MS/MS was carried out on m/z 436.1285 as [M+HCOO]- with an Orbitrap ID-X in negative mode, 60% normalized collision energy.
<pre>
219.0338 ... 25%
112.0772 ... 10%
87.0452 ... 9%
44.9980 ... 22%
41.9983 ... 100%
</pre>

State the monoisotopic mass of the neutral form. 391.1299. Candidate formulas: C19H22ClN3O4 (+1.1 ppm), C14H25ClF3N3O2S (-1.3 ppm), C17H21N5O4S (-2.9 ppm), C17H27ClNO5P (-3.2 ppm), C17H27ClFN3S2 (-4.1 ppm); 60 CHNOPSFCl formulas within 5 ppm. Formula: C19H22ClN3O4. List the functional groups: alcohol; methoxy; urea; benzene ring; pyridine; piperidine; aryl chloride. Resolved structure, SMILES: COCC1(O)CCN(C(=O)Nc2ccnc(Oc3ccccc3Cl)c2)CC1.
